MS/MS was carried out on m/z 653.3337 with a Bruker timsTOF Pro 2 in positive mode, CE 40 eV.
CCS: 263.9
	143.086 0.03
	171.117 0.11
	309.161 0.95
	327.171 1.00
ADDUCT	[2M+H]+
FORMULA	C19H22N2O3
FRAGMENTS	327.171 C19H23N2O3+, 309.161 C19H21N2O2+, 171.117 C13H15+
RDBE	10
SMILES	Cc1cccc(CC2(O)CCN(C(=O)c3cc[nH]c(=O)c3)CC2)c1
NAME	4-{4-hydroxy-4-[(3-methylphenyl)methyl]piperidine-1-carbonyl}-1,2-dihydropyridin-2-one
